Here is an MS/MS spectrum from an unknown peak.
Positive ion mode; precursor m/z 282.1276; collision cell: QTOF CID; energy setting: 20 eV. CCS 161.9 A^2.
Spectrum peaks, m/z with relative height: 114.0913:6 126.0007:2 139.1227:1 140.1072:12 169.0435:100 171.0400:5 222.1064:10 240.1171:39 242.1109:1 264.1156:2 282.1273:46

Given [M+H]+, one obtains M = 282.1276 - 1.0073 = 281.1203 Da.
Taking C13H19N3O2S from the 20 candidates at 10 ppm (+1.9 ppm error, RDBE 6).
Reading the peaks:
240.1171 C11H18N3OS+, loss of ketene (C2H2O)
222.1064 C11H16N3S+, loss of C2H4O2
169.0435 C7H9N2OS+, loss of C6H11NO
140.1072 C8H14NO+, loss of C5H6N2OS
114.0913 C6H12NO+, loss of C7H8N2OS
Pretty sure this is CC(=O)N1CCN(C(=O)c2csc(C)n2)C(C)(C)C1 - formula checks out as C13H19N3O2S.
